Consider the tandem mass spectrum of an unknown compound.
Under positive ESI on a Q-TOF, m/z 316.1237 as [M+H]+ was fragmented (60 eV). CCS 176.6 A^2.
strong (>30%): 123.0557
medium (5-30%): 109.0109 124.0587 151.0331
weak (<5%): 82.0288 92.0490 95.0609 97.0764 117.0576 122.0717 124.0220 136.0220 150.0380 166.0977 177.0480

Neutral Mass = 315.1154
Fragments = 166.0977 C8H12N3O+, 151.0331 C7H7N2S+, 123.0557 C6H7N2O+
Formula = C15H17N5OS
Smiles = Cc1cc(C(=O)NCCNc2nc3ccccc3s2)n(C)n1
